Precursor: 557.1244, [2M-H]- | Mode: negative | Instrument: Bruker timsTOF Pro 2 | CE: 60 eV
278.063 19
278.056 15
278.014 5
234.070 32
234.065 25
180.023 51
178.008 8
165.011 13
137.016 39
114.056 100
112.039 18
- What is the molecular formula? C14H14ClNO3
- Assign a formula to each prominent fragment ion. 234.070 C13H13ClNO-; 180.023 C9H7ClNO-; 137.016 C8H6Cl-; 114.056 C5H8NO2-; 112.039 C5H6NO2-
- Which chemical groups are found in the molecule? carboxylic acid, amide, benzene ring, pyrrolidine, aryl chloride
- Proposed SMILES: O=C(O)C1CCN(C(=O)C2Cc3ccc(Cl)cc32)C1
